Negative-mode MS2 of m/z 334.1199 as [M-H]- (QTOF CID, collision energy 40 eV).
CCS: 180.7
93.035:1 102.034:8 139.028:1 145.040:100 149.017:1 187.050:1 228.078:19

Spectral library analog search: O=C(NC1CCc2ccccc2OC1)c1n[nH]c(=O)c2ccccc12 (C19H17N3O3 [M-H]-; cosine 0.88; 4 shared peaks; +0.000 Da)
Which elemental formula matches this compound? C19H17N3O3
Proposed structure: CC1COc2ccccc2CN1C(=O)c1n[nH]c(=O)c2ccccc12
What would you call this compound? 4-(3-methyl-2,3,4,5-tetrahydro-1,4-benzoxazepine-4-carbonyl)-1,2-dihydrophthalazin-1-one
